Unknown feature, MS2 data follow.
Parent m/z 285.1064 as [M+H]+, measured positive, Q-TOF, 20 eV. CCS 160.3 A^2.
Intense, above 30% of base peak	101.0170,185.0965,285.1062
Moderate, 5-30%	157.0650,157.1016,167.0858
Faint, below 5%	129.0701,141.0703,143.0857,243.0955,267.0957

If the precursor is [M+H]+, then M = 285.1064 - 1.0073 = 284.0991 Da.
31 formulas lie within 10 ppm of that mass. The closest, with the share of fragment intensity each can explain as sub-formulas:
C13H17FN2O2S -1.2 ppm, 95%
C8H18ClFN6S +1.8 ppm, 95%
C16H16N2OS +2.8 ppm, 100%
C9H13FN8S +8.2 ppm, 61%
C13H20N2OS2 -9.1 ppm, 56%
best_formula=C16H16N2OS ppm_error=+2.8 rdbe=10
Subformula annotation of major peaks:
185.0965 C13H13O+, loss of C3H4N2S
167.0858 C13H11+, loss of C3H6N2OS
157.1016 C12H13+, loss of C4H4N2OS
157.0650 C11H9O+, loss of C5H8N2S
101.0170 C3H5N2S+, loss of C13H12O
Each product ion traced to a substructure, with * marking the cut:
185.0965 *C(=O)C1CC12CCCc1ccccc12
157.1016 *C1CC12CCCc1ccccc12
101.0170 *Nc1nccs1
What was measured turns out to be O=C(Nc1nccs1)C1CC12CCCc1ccccc12, i.e. C16H16N2OS.
